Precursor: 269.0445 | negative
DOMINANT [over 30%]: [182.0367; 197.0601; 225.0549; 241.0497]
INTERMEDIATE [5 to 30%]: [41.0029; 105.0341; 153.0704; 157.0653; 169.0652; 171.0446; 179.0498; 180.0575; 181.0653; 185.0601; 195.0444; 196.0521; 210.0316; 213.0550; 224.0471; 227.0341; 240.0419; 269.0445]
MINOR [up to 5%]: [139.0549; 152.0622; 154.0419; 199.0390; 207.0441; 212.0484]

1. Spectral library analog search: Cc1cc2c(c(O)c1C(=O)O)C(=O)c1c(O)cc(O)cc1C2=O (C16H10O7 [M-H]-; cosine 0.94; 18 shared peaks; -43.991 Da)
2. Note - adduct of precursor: [M-H]-
3. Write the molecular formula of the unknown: C15H10O5
4. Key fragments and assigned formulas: 241.0497 C14H9O4-, 225.0549 C14H9O3-, 224.0471 C14H8O3-, 210.0316 C13H6O3-, 197.0601 C13H9O2-, 185.0601 C12H9O2-, 182.0367 C12H6O2-, 181.0653 C13H9O-
5. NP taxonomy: Polyketides; Polycyclic aromatic polyketides
6. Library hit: emodin
7. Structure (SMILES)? Cc1cc(O)c2c(c1)C(=O)c1cc(O)cc(O)c1C2=O
8. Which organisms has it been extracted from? Senna alata, Cassia javanica and 126 more
9. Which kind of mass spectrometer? Orbitrap ID-X
10. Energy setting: 60% (normalized)
